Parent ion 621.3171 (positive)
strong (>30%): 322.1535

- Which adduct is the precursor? [2M+Na]+
- What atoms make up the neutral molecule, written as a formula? C17H21N3O2
- MS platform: Bruker timsTOF Pro 2
- Collision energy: 20 eV
- CCS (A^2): 251.5
